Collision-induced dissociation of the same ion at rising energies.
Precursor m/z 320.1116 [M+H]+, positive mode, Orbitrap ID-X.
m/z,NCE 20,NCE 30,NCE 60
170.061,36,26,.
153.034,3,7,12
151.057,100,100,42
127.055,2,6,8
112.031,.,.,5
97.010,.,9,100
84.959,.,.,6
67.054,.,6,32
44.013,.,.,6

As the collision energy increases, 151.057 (C9H11S+) gives way to 97.010 (C5H5S+) as the dominant ion.
Q: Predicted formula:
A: C17H18FNO2S
Q: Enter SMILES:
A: COc1ccc(C(=O)NC2(c3cccs3)CCCC2)cc1F
